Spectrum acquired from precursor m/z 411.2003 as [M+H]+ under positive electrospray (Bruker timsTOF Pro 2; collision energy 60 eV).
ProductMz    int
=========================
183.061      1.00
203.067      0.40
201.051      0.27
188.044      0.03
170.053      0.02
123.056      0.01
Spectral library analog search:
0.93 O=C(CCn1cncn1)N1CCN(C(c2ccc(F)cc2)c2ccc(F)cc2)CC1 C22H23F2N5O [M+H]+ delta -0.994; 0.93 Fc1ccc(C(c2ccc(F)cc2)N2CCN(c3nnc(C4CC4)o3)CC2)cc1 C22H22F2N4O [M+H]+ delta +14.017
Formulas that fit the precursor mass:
C22H29ClF2N2O (-1.5 ppm), C16H35N4O2PS2 (-2.1 ppm), C23H24F2N4O (+2.9 ppm), C18H33F2N2O2PS (-9.3 ppm); 109 CHNOPSFCl formulas within 10 ppm
Formula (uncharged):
C23H24F2N4O
Which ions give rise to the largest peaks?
203.067 C13H9F2+, 201.051 C13H7F2+
What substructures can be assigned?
amide, tertiary amine, benzene ring, piperazine, pyrazole, aryl fluoride
Predicted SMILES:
c1(C(=O)N2CCN(C(c3ccc(F)cc3)c3ccc(F)cc3)CC2)cc(C)n(C)n1
